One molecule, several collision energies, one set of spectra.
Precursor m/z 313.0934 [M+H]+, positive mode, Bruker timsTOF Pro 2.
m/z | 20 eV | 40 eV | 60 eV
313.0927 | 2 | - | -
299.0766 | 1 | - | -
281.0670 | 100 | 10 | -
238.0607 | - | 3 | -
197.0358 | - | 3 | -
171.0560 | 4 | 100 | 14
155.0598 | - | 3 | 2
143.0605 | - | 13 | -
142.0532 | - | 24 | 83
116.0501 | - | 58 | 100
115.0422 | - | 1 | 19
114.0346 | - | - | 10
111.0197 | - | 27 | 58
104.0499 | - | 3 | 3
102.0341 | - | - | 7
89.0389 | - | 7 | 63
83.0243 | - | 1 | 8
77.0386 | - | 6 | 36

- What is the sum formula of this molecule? C15H12N4O4
- Structure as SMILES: COC(=O)c1cc(C(=O)Nc2ccon2)n(-c2ccccc2)n1
